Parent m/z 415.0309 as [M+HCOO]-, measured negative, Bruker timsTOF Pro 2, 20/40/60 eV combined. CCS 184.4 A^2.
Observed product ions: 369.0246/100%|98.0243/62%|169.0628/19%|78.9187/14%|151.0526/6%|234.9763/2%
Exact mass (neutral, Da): 370.0328
Neutral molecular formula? C15H16BrFN2O3
Groups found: amide; imide; benzene ring; aryl fluoride; aryl bromide
Annotated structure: C(CC(=O)NCCc1ccc(F)c(Br)c1)N1C(=O)CCC1=O
